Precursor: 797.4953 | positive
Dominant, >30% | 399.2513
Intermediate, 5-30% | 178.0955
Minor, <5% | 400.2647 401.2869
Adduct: [2M+H]+
Formula: C21H30N6O2
Smiles: CC(NC(=O)NCC1CC(=O)N(C(C)(C)C)C1c1cnn(C)c1)c1cccnc1
Instrument: Bruker timsTOF Pro 2
Collision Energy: 20 eV
Ccs: 282.6
